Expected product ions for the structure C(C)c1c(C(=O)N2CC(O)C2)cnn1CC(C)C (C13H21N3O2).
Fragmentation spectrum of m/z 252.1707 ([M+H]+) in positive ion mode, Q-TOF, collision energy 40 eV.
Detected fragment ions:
Product m/z	95.060	123.056	179.118	196.107
abundance	7	100	9	2
